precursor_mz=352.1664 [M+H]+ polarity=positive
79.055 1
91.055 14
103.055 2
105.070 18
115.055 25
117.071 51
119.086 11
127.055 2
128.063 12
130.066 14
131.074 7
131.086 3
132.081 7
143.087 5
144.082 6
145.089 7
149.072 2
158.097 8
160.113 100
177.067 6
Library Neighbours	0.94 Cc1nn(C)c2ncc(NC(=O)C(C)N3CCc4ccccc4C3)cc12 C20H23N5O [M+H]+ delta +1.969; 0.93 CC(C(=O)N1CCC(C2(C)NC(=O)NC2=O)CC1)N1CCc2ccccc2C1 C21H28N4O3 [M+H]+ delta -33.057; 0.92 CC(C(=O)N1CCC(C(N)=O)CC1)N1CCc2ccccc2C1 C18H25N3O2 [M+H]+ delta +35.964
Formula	C20H21N3O3
Rdbe	12
Smiles	CC(C(=O)Nc1cccc2c1OCC(=O)N2)N1CCc2ccccc2C1
Instrument	Bruker timsTOF Pro 2
Collision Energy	60 eV
Ccs	190.4
